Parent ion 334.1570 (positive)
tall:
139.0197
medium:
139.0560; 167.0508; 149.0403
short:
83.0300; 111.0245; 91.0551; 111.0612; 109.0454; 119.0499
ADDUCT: [M+H]+
CANDIDATE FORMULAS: C17H20FN3O3 (+2.6 ppm), C13H26ClF2NO4 (-6.4 ppm), C12H26F3N3S2 (-6.9 ppm); 49 CHNOPSFCl formulas within 10 ppm
FORMULA: C17H20FN3O3
FRAGMENTS: 167.0508 C9H8FO2+; 149.0403 C9H6FO+; 139.0560 C8H8FO+; 139.0197 C7H4FO2+; 111.0612 C7H8F+; 111.0245 C6H4FO+; 83.0300 C5H4F+
DIAGNOSTIC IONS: 109.0454 = fluorobenzyl
SMILES: CCOc1c(F)cccc1C(=O)Nc1cc(C2CCOCC2)[nH]n1
INSTRUMENT: Bruker timsTOF Pro 2
COLLISION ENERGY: 40 eV
CCS: 173.7
